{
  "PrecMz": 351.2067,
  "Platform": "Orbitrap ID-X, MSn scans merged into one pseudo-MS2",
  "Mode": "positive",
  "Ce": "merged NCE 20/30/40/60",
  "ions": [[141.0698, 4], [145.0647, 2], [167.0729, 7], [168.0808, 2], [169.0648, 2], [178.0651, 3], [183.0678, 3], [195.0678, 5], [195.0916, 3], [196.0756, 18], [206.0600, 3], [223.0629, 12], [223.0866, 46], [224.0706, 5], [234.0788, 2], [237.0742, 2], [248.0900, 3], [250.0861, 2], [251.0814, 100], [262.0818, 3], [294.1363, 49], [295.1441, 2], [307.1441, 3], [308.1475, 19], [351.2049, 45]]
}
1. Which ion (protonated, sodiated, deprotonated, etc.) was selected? [M+H]+
2. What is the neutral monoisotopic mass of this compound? 350.1994
3. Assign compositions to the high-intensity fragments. 294.1363 C18H18N2O2+, 251.0814 C15H11N2O2+, 223.0866 C14H11N2O+
4. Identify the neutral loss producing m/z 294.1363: C4H9
5. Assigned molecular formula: C22H26N2O2
6. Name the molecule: Solvent blue 35
7. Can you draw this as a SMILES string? CCCCNc1ccc(NCCCC)c2c1C(=O)c1ccccc1C2=O
